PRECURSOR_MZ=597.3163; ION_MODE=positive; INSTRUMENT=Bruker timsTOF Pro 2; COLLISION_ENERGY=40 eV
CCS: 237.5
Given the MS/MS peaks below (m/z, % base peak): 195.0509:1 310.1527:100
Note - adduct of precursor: [2M+Na]+. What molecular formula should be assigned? C16H21N3O2. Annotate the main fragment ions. 310.1527 C16H21N3NaO2+.
